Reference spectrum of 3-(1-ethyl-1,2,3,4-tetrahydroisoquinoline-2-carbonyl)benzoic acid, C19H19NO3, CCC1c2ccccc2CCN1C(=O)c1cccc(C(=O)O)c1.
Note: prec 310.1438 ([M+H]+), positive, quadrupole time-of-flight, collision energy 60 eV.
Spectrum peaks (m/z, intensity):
+++ (30-100%): 121.029, 91.055, 115.055, 117.070, 65.039, 149.024
++ (5-30%): 105.070, 129.070, 130.078, 93.034, 128.063, 103.054, 103.018, 75.023, 77.039
+ (0-5%): 127.056, 79.054, 148.040
CCS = 173.7
